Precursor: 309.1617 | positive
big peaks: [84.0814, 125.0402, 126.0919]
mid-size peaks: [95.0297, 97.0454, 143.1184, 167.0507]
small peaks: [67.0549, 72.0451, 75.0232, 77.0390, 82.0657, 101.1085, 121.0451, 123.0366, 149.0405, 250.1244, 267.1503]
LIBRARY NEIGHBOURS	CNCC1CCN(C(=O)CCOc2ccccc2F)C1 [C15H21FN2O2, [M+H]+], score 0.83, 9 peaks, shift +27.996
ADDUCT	[M+H]+
NEUTRAL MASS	308.1536
CANDIDATE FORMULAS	C17H25O3P (+0.9 ppm), C16H21FN2O3 (+2.6 ppm), C12H20N8S (+4.1 ppm), C19H20N2O2 (+6.3 ppm); 28 CHNOPSFCl formulas within 10 ppm
FORMULA	C16H21FN2O3
FRAGMENTS	126.0919 C7H12NO+, 125.0402 C7H6FO+, 97.0454 C6H6F+, 95.0297 C6H4F+, 84.0814 C5H10N+
RDBE	7
SMILES	CC(=O)N1CCC(NC(=O)CCOc2ccc(F)cc2)CC1
INSTRUMENT	Bruker timsTOF Pro 2
COLLISION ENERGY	40 eV
CCS	170.8
